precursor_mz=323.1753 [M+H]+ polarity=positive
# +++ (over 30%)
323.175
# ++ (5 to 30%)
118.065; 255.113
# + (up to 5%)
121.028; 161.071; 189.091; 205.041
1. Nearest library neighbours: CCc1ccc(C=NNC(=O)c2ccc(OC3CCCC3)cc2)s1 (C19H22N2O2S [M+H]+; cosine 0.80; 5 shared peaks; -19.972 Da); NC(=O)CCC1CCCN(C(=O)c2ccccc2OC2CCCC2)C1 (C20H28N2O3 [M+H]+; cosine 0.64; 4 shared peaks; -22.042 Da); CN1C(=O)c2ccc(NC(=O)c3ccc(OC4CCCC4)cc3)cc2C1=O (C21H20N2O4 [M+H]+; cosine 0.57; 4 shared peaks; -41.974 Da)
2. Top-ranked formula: C20H22N2O2
3. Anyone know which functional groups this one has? amide, benzene ring
4. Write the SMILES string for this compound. CC(=NNC(=O)c1ccc(OC2CCCC2)cc1)c1ccccc1
5. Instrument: Orbitrap ID-X
6. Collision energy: NCE 20%
